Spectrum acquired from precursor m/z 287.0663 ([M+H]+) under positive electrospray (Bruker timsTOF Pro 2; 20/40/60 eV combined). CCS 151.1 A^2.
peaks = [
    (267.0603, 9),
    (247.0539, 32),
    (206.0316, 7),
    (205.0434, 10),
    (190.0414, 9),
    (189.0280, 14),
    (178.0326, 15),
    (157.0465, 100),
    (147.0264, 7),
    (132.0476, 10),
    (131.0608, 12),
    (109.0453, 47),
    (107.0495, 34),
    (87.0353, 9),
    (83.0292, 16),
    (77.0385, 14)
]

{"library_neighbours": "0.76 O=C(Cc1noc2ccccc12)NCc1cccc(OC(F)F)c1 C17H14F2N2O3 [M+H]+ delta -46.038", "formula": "C12H12F2N2O2S", "fragments": "247.0539 C12H11N2O2S+; 157.0465 C8H7F2O+; 109.0453 C7H6F+; 107.0495 C7H7O+; 77.0385 C6H5+", "smiles": "Cc1nnc(CSCc2cccc(OC(F)F)c2)o1", "name": "2-[({[3-(difluoromethoxy)phenyl]methyl}sulfanyl)methyl]-5-methyl-1,3,4-oxadiazole"}
